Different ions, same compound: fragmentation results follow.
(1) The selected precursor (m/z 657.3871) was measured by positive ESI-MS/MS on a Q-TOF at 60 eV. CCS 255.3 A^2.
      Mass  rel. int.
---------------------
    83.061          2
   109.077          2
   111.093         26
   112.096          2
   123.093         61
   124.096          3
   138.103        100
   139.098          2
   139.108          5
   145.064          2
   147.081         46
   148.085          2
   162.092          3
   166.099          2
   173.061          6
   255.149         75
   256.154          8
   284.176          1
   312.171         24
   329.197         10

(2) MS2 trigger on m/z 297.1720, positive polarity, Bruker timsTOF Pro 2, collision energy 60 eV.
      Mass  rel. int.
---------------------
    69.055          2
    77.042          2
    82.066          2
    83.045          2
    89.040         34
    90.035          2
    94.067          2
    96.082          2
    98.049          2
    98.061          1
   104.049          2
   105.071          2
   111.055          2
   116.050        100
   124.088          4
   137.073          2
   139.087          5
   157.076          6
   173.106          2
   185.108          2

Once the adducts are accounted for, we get 328.1899 from 657.3871 as [2M+H]+, 328.1909 from 297.1720 as [M+H-CH3OH]+.
FORMULA: C18H24N4O2
FRAGMENTS: from the [2M+H]+ precursor, 312.171 C18H22N3O2+, 147.081 C10H11O+, 138.103 C7H12N3+, 123.093 C7H11N2+, 111.093 C6H11N2+
SMILES: c1cc(OC)c2c(c1)C(N)(C(=O)NCc1cn(C)nc1CC)CC2
